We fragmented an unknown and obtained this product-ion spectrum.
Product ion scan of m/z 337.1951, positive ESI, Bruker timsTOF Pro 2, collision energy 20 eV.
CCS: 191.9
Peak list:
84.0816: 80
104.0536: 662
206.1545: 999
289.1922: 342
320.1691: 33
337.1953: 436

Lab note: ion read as [M+H]+, so M = 337.1951 - 1.0073 = 336.1878 Da.
Taking C18H28N2O2S from the 33 candidates at 10 ppm (+2.0 ppm error, RDBE 6).
Fragments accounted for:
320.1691 C18H26NO2S+, loss of ammonia (H3N)
289.1922 C17H25N2O2+, loss of methanethiol (CH4S)
206.1545 C13H20NO+, loss of C5H9NOS
104.0536 C4H10NS+, loss of C14H19NO2
84.0816 C5H10N+, loss of C13H19NO2S; tetrahydropyridinium (piperidine type)
Parts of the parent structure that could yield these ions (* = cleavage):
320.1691 *C(CCSC)C(=O)N1CCC(Oc2cc(C)ccc2C)CC1
289.1922 *CCC(N)C(=O)N1CCC(Oc2cc(C)ccc2C)CC1
206.1545 *N1CCC(Oc2cc(C)ccc2C)CC1
104.0536 *C(N)CCSC
Structure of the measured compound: 2-amino-1-[4-(2,5-dimethylphenoxy)piperidin-1-yl]-4-(methylsulfanyl)butan-1-one, C18H28N2O2S, CSCCC(N)C(=O)N1CCC(Oc2cc(C)ccc2C)CC1.
